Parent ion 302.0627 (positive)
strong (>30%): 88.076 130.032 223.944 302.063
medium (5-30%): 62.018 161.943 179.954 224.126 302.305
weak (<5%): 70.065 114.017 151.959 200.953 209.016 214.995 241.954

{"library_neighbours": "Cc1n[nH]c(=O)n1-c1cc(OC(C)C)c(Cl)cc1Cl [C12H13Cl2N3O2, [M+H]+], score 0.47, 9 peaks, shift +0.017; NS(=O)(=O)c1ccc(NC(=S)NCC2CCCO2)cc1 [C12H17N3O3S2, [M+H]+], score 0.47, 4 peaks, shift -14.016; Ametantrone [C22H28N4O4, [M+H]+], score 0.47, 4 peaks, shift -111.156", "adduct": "[M+H]+", "candidate_formulas": "C11H15N3O3S2 (-0.2 ppm), C14H11F4NS (+2.0 ppm), C8H16NO9P (-2.8 ppm); 25 CHNOPSFCl formulas within 5 ppm", "formula": "C11H15N3O3S2", "fragments": "214.995 C7H7N2O2S2+; 130.032 C5H8NOS+; 88.076 C4H10NO+", "smiles": "NS(=O)(=O)c1ccc(NC(=S)N2CCOCC2)cc1", "instrument": "Orbitrap ID-X", "collision_energy": "20% (normalized)"}
